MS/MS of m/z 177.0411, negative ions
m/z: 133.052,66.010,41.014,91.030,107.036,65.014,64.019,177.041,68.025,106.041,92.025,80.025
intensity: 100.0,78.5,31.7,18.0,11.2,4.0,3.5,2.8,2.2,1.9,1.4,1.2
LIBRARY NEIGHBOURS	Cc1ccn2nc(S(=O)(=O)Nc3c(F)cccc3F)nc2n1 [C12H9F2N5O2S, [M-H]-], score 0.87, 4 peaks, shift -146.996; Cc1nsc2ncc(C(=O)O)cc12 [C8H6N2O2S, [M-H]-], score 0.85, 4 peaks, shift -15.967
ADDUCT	[M-H]-
NEUTRAL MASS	178.0491
FORMULA	C7H6N4O2
FRAGMENTS	133.052 C6H5N4-
SMILES	Cc1nc2ncnn2cc1C(=O)O
INSTRUMENT	Orbitrap ID-X, MSn scans merged into one pseudo-MS2
COLLISION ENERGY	merged NCE 15/20/40/60
